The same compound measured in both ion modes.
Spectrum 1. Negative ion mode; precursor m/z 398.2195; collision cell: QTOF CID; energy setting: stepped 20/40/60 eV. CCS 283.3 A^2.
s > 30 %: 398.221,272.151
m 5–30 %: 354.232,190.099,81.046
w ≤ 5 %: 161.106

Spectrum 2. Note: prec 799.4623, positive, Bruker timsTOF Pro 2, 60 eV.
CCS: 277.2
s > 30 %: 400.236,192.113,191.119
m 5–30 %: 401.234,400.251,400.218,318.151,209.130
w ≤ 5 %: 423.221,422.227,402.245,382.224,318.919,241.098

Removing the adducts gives 399.2268 from 398.2195 as [M-H]-, 399.2275 from 799.4623 as [2M+H]+.
Formula	C21H29N5O3
Fragments	from the [M-H]- precursor, 354.232 C20H28N5O-, 272.151 C14H18N5O-, 190.099 C10H12N3O-, 81.046 C4H5N2-
Smiles	C(=O)(c1cc(C)n(C2CCCCC2)n1)N1CCC(n2ncc(C(=O)O)c2C)CC1
